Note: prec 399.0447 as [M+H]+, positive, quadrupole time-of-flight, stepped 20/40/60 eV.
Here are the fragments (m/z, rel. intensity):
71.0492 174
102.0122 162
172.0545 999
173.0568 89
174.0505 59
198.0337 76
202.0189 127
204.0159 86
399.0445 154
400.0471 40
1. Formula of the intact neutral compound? C16H16Cl2N4O2S
2. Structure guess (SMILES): O=C(Nc1nnc(C2CCCO2)s1)NC1CC1c1c(Cl)cccc1Cl
